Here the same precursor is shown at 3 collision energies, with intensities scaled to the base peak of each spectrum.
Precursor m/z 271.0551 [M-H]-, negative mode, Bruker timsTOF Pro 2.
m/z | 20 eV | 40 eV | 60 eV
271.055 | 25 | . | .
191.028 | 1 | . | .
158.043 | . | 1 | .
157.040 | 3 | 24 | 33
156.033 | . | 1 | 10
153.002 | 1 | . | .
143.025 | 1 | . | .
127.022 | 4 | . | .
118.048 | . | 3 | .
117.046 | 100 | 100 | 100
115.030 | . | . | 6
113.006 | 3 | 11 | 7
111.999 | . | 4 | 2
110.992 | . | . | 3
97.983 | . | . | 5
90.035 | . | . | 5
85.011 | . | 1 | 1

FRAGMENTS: 157.040 C9H5N2O-; 117.046 C7H5N2-; 113.006 C5H5OS-
FORMULA: C14H12N2O2S
SMILES: Cc1occc1SCC(=O)Nc1ccc(C#N)cc1
